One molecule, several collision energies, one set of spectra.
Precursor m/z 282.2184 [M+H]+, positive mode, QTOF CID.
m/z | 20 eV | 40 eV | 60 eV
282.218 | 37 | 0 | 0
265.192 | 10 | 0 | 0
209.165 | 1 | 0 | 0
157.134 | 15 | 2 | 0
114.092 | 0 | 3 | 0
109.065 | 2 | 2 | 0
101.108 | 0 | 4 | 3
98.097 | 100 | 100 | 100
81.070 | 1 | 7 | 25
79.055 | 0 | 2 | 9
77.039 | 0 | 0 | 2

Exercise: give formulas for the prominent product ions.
157.134 C8H17N2O+; 98.097 C6H12N+; 81.070 C6H9+
Elemental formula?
C15H27N3O2
Which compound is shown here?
1-[4-(1-aminocyclohexanecarbonyl)-1,4-diazepan-1-yl]propan-1-one
In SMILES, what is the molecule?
CCC(=O)N1CCCN(C(=O)C2(N)CCCCC2)CC1
